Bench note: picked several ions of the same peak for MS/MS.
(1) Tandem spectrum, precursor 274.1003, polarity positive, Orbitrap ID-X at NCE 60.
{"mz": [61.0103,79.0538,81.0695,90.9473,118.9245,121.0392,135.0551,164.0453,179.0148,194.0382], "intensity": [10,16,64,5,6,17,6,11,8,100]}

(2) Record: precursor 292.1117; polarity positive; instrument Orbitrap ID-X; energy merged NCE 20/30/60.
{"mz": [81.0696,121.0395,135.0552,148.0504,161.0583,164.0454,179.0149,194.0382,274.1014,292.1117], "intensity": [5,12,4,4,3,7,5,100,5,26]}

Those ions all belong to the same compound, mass 291.1036 from 274.1003 as [M+H-H2O]+, 291.1044 from 292.1117 as [M+H]+.
Empirical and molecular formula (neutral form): C14H17N3O2S
Which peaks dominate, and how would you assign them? from the [M+H-H2O]+ precursor, 194.0382 C8H8N3OS+; 179.0148 C7H5N3OS+; 81.0695 C6H9+; 79.0538 C6H7+
SMILES: CSc1ncc2ccc(=O)n(C3CCCC3(C)O)c2n1
